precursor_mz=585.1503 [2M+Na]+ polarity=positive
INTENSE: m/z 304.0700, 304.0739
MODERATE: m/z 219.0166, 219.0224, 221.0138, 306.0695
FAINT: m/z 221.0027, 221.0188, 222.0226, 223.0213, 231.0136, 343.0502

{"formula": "C14H16ClNO3", "smiles": "CCN(CC(=O)O)C(=O)C1(c2cccc(Cl)c2)CC1", "name": "2-{1-[1-(3-chlorophenyl)cyclopropyl]-N-ethylformamido}acetic acid", "instrument": "Bruker timsTOF Pro 2", "collision_energy": "20/40/60 eV combined", "ccs": "227.6"}
